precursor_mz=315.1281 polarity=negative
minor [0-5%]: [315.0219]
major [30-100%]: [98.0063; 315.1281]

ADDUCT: [M-H]-
FORMULA: C16H20N4OS
RDBE: 9
GROUPS: urea; pyridine; piperidine; thiophene
SMILES: O=C(NCC1CCN(c2ccccn2)CC1)Nc1cccs1
INSTRUMENT: Orbitrap ID-X
COLLISION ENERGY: 20% (normalized)
